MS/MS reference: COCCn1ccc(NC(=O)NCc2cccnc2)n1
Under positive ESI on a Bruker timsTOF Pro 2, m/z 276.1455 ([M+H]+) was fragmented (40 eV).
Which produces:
big peaks: [92.050 [C6H6N+] 135.056 [C7H7N2O+]]
mid-size peaks: [80.050 [C5H6N+] 109.077 [C6H9N2+] 110.072 [C5H8N3+] 136.052 [C6H6N3O+] 142.098 [C6H12N3O+] 168.077 [C7H10N3O2+]]
small peaks: [84.056 [C3H6N3+] 108.056 [C5H6N3+] 110.035 [C4H4N3O+] 201.078 [C10H9N4O+]]
CCS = 246.6
